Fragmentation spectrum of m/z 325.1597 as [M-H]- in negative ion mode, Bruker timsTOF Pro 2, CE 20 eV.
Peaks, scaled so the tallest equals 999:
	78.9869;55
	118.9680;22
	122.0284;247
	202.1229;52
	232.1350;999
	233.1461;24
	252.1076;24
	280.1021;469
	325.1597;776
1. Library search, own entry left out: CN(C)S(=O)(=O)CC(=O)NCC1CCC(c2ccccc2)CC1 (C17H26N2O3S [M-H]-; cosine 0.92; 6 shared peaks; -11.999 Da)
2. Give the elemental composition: C16H26N2O3S
3. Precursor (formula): C16H25N2O3S-
4. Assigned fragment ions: 280.1021 C14H18NO3S-, 202.1229 C13H16NO-, 122.0284 C3H8NO2S-, 78.9869 CH3O2S-
5. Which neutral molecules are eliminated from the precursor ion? C2H7N (dimethylamine or ethylamine) to 280.1021
6. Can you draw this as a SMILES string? CN(C)S(=O)(=O)CC(=O)NCCc1ccc(C(C)(C)C)cc1
